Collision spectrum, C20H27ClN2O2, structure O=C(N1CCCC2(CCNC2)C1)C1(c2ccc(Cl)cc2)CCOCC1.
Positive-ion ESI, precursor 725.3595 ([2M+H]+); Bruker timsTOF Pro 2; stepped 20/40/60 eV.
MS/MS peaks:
• 195.0571 (97)
• 363.1838 (1000)
Ion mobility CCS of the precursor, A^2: 265.4
